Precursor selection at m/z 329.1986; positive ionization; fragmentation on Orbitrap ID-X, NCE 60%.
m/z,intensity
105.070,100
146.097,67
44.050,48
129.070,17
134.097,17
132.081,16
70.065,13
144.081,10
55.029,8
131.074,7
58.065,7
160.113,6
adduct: [M+H]+
formula: C18H24N4O2
smiles: CC(C)c1noc(CN2CCCNC(=O)C2Cc2ccccc2)n1
